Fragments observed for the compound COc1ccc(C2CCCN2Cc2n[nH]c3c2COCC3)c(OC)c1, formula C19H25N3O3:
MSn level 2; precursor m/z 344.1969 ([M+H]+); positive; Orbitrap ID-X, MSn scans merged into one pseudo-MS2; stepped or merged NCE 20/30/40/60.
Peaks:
191.107/100[C12H15O2+] 107.060/97[C6H7N2+] 137.071/67[C7H9N2O+] 206.129/60[C11H16N3O+] 121.065/46[C8H9O+] 176.083/41[C11H12O2+] 344.197/25[C19H26N3O3+] 70.065/25[C4H8N+]
